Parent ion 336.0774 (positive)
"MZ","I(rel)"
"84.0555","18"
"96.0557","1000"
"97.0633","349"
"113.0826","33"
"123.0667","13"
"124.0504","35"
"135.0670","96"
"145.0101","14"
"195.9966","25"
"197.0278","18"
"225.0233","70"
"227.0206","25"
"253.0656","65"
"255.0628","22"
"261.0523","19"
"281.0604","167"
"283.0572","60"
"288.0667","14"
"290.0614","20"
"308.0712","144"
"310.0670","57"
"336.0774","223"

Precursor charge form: [M+H]+
What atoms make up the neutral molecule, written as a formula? C13H11ClFN7O
Assign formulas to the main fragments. 124.0504 C5H6N3O+, 113.0826 C4H9N4+, 96.0557 C4H6N3+
Calculate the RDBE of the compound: 11
Structure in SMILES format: Cn1ncnc1CNC(=O)c1cn(-c2cccc(Cl)c2F)nn1
Which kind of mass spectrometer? Bruker timsTOF Pro 2
CE: 20 eV
CCS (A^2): 179.3
